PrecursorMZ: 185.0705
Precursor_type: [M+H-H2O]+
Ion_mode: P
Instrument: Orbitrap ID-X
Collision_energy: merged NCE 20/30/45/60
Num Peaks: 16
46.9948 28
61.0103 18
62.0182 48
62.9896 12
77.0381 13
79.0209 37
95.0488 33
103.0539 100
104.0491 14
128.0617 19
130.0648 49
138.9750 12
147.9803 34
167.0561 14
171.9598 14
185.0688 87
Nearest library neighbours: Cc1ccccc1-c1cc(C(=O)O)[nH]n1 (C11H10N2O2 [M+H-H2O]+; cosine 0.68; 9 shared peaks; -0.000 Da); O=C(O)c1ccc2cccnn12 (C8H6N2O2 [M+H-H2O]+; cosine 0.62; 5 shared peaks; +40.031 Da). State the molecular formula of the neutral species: C11H10N2O2. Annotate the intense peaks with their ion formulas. 77.0381 C6H5+. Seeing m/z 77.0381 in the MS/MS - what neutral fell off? C5H4N2O. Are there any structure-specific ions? 77.0381 = phenyl. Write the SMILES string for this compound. Cc1c(-c2ccccc2)n[nH]c1C(=O)O. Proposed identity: 4-methyl-3-phenyl-1H-pyrazole-5-carboxylic acid.
